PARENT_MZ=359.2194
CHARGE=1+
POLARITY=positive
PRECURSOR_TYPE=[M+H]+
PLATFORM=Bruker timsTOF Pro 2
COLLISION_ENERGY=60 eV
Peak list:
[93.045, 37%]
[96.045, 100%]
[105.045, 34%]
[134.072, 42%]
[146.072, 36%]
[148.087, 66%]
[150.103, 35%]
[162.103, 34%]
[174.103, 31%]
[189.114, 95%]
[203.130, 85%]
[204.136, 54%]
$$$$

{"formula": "C18H26N6O2", "smiles": "Cc1cc(CNC(=O)c2nc(C)c(C)c(N3CCC(N(C)C)C3)n2)on1"}
